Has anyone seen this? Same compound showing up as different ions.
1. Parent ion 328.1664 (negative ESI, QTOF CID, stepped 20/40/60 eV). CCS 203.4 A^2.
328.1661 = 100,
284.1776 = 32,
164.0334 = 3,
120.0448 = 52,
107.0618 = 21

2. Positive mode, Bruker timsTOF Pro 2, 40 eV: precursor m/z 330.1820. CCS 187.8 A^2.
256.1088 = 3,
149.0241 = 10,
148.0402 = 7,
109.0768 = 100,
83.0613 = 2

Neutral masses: 329.1737 from 328.1664 as [M-H]-, 329.1747 from 330.1820 as [M+H]+.
FORMULA: C18H23N3O3
FRAGMENTS: from the [M+H]+ precursor, 149.0241 C8H5O3+, 148.0402 C8H6NO2+, 109.0768 C6H9N2+
SMILES: Cc1nn(C(C)(C)C)cc1C(C)NC(=O)c1cccc(C(=O)O)c1
